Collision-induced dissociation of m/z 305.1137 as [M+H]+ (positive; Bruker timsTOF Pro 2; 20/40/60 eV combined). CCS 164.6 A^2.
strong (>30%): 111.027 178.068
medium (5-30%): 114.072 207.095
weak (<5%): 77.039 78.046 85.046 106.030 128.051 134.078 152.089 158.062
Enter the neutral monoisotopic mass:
304.1057
Which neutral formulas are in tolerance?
C12H17FN2O6 (-2.1 ppm), C13H18F2N2O2S (+2.4 ppm), C9H17N6O4P (+5.0 ppm); 50 CHNOPSFCl formulas within 10 ppm
What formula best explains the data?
C13H18F2N2O2S
Major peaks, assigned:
207.095 C11H15N2S+, 114.072 C6H9FN+, 111.027 C6H7S+
Detected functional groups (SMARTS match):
alcohol, urea, piperidine, thiophene
Q: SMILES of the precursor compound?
Cc1ccc(CNC(=O)N2CCC(F)(F)C(CO)C2)s1
Known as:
4,4-difluoro-3-(hydroxymethyl)-N-[(5-methylthiophen-2-yl)methyl]piperidine-1-carboxamide
